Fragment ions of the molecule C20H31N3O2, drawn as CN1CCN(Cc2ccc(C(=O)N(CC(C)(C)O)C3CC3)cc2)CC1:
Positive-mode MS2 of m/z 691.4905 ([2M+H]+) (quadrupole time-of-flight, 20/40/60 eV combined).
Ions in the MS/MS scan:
[
99.092 <2> = C5H11N2+
112.112 <4> = C7H14N+
131.086 <2> = C10H11+
200.144 <6> = C14H18N+
217.134 <11> = C13H17N2O+
218.155 <4> = C14H20NO+
246.150 <2> = C15H20NO2+
328.238 <25> = C20H30N3O+
346.249 <100> = C20H32N3O2+
]
